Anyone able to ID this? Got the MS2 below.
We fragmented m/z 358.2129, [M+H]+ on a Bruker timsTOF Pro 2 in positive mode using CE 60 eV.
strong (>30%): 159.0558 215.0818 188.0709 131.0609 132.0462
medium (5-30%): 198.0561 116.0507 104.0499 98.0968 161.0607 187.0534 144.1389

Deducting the [M+H]+ adduct from the precursor gives 358.2129 - 1.0073 = 357.2056 Da.
The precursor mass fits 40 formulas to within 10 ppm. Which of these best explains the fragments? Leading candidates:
C13H27N9OS -0.9 ppm, 77%
C20H27N3O3 +1.1 ppm, 86%
C16H23N9O +8.6 ppm, 76%
Selected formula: C20H27N3O3 (error +1.1 ppm, RDBE 9).
Given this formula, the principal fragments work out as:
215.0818 C12H11N2O2+, loss of C8H17NO
198.0561 C12H8NO2+, loss of C8H20N2O
159.0558 C9H7N2O+, loss of C11H21NO2
144.1389 C8H18NO+, loss of C12H10N2O2
131.0609 C8H7N2+, loss of C12H21NO3
98.0968 C6H12N+, loss of C14H16N2O3
Which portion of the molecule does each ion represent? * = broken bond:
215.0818 *Cc1c[nH]nc1-c1ccc2c(c1)OCCO2
144.1389 *N1CCCC(COCC)C1
Result: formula C20H27N3O3, SMILES C1(COCC)CCCN(Cc2c[nH]nc2-c2ccc3c(c2)OCCO3)C1
